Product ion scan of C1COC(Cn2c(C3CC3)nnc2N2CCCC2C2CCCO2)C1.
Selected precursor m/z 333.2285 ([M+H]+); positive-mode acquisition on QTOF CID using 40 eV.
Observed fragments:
# big peaks
249.171, 333.229
# mid-size peaks
85.065, 125.083, 125.096, 137.082, 163.098, 177.114
CCS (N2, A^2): 179.4
